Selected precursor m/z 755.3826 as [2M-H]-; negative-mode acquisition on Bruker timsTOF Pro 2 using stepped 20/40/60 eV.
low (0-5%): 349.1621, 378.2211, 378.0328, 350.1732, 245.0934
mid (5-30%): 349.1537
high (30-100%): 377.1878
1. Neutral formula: C23H26N2O3
2. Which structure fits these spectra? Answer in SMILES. O=C(Nc1ccc(C(=O)NC2CCOCC2)cc1)c1ccc(C2CCC2)cc1
